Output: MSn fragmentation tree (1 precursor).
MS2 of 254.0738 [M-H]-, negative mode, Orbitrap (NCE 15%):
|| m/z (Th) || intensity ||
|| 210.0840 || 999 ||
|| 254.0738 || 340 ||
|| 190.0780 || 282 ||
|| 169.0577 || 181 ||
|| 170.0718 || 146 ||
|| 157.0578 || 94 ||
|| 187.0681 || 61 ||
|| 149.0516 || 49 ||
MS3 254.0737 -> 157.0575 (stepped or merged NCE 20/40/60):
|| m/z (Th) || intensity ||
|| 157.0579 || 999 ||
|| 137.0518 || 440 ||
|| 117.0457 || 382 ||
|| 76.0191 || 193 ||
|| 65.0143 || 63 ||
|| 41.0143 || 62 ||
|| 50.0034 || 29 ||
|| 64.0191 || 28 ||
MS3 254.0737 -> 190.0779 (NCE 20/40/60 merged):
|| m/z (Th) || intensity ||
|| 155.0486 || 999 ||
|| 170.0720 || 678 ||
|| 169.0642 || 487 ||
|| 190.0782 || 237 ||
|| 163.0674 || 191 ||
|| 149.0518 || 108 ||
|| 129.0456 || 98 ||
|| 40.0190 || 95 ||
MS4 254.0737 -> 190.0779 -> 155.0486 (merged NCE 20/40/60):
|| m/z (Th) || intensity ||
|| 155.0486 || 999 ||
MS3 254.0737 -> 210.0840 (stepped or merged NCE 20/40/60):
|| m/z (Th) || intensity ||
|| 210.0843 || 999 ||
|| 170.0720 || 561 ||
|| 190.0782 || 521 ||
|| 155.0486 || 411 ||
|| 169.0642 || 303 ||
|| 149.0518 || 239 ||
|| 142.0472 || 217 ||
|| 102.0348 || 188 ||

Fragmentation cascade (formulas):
C11H10F2N3O2- -(CHFO2)-> C10H9FN3- -(CH4F)-> C9H5N3-
C11H10F2N3O2- -(CO2)-> C10H10F2N3-
1. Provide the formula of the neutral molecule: C11H11F2N3O2
2. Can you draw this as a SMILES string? n1c(C)cc(C(F)F)c2c(C)nn(CC(=O)O)c12
